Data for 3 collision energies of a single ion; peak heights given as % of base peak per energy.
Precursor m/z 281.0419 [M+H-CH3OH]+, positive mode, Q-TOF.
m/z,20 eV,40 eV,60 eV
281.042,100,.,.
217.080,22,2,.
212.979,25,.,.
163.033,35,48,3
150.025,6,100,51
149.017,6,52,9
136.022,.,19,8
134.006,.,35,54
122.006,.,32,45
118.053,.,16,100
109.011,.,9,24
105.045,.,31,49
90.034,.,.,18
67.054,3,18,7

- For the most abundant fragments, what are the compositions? 212.979 C7H5N2O2S2+, 150.025 C7H6N2S+, 149.017 C7H5N2S+, 136.022 C7H6NS+, 134.006 C7H4NS+, 67.054 C5H7+
- Proposed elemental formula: C13H16N2O3S2
- Inferred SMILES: COC(CS(=O)(=O)Nc1nsc2ccccc12)C1CC1
- Structure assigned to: N-(1,2-benzothiazol-3-yl)-2-cyclopropyl-2-methoxyethane-1-sulfonamide
